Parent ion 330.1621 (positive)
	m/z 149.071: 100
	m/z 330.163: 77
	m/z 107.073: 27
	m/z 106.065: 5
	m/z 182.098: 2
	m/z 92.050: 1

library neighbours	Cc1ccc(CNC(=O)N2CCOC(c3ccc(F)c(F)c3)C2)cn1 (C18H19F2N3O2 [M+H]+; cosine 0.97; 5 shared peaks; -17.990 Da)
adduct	[M+H]+
neutral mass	329.1540
formula	C18H20FN3O2
fragments	149.071 C8H9N2O+; 107.073 C7H9N+; 106.065 C7H8N+
smiles	Cc1ccc(CNC(=O)N2CCOC(c3cccc(F)c3)C2)cn1
instrument	Bruker timsTOF Pro 2
collision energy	stepped 20/40/60 eV
ccs	171.6
